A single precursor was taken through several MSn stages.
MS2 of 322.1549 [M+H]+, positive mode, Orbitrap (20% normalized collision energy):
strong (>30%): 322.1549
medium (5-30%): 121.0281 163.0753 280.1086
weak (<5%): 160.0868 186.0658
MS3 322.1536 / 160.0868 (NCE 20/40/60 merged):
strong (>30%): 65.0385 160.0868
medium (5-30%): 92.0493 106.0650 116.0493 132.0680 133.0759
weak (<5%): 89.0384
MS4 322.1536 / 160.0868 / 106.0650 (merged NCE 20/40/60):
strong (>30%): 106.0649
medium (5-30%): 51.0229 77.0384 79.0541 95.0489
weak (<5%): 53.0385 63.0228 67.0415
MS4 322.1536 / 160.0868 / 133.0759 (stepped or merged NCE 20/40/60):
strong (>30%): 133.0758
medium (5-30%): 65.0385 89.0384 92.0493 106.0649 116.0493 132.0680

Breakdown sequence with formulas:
C19H20N3O2+, minus C10H10O2 gives C9H10N3+, minus C2H2N2 gives C7H8N+
C19H20N3O2+, minus C10H10O2 gives C9H10N3+, minus CHN gives C8H9N2+
Formula: C19H19N3O2
Smiles: CC(C)Oc1ccc(C(=O)Nc2cccc(-c3ccn[nH]3)c2)cc1
